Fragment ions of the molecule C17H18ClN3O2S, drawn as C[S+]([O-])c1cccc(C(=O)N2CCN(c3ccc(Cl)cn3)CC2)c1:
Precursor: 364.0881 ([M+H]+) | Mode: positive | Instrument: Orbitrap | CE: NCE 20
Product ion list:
strong (>30%): 364.0881 [C17H19ClN3O2S+] 167.0163 [C8H7O2S+]
medium (5-30%): 349.0648 [C16H16ClN3O2S+] 151.0213 [C8H7OS+]
weak (<5%): 196.0639 [C9H11ClN3+] 149.0056 [C8H5OS+] 210.0585 [C10H12NO2S+]
